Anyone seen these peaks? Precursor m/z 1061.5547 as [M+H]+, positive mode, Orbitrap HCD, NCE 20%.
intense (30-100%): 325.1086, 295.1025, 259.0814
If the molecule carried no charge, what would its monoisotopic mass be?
1060.5454
What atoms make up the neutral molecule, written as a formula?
C52H84O22
Molecular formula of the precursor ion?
C52H85O22+
Predicted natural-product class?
Terpenoids; Triterpenoids; Oleanane triterpenoids
What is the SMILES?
C1(C)(C)CCC2(C(=O)O)C(O)CC3(C)C(=CCC4C5(C)CCC(OC6OC(COC7OCC(O)C(O)C7OC7OCC(O)C(O)C7O)C(O)C(O)C6OC6OC(CO)C(O)C(O)C6O)C(C)(C)C5CCC43C)C2C1
Organisms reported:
Pithecellobium dulce, Albizia inundata
